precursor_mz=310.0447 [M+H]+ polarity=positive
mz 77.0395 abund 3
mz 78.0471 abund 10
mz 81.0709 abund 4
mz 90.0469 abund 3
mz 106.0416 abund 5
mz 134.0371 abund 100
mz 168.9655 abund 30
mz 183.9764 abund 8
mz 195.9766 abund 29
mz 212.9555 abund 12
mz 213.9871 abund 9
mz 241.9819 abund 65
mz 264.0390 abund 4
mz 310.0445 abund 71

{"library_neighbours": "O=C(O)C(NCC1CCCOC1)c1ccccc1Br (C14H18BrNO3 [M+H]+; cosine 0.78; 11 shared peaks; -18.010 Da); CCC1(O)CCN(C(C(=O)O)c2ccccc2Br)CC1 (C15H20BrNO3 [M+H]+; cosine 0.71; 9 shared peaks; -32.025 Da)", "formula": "C14H16BrNO2", "fragments": "241.9819 C9H9BrNO2+; 213.9871 C8H9BrNO+; 212.9555 C8H6BrO2+; 195.9766 C8H7BrN+; 183.9764 C7H7BrN+; 168.9655 C7H6Br+; 134.0371 C8H6O2+; 78.0471 C6H6+", "smiles": "O=C(O)C(c1ccccc1Br)N1CCC2CC2C1", "name": "2-{3-azabicyclo[4.1.0]heptan-3-yl}-2-(2-bromophenyl)acetic acid", "instrument": "Bruker timsTOF Pro 2", "collision_energy": "stepped 20/40/60 eV", "ccs": "155.4"}
